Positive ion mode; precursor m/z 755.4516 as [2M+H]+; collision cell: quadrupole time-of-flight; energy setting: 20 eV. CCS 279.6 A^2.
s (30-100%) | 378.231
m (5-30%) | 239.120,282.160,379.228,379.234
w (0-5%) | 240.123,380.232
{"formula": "C22H27N5O", "precursor_ion": "C44H55N10O2+", "fragments": "378.231 C22H28N5O+, 282.160 C17H20N3O+, 239.120 C15H15N2O+", "smiles": "Cc1c(CN(C)C(=O)c2cnn(C3CCCC3)c2-c2ccccc2)cnn1C"}
